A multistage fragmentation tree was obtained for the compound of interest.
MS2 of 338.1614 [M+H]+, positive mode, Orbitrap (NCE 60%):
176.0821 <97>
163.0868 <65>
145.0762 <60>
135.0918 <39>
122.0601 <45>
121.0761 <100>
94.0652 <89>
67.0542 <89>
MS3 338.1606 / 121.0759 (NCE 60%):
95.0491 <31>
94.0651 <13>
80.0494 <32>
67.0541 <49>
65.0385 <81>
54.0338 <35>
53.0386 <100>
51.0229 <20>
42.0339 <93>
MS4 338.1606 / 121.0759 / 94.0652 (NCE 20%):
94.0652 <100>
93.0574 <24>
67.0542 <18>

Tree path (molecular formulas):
C18H20N5O2+, minus C11H11N3O2 gives C7H9N2+, minus CHN gives C6H8N+
{"formula": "C18H19N5O2", "smiles": "Cc1ncc(C(=O)Oc2ccc(-c3ncn(C)n3)cc2)c(C(C)C)n1"}
